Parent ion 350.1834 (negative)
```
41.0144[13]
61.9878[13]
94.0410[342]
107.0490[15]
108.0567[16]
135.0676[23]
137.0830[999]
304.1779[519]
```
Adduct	[M+HCOO]-
Neutral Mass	305.1852
Formula	C15H23N5O2
Neutral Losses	CH2O2 (formic acid from the adduct) to 304.1779
Smiles	CC(=O)NC1(C(=O)N2CCC(c3ncn[nH]3)C2)CCCCC1
Instrument	Orbitrap ID-X, MSn scans merged into one pseudo-MS2
Collision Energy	NCE 15/20/40/60 merged
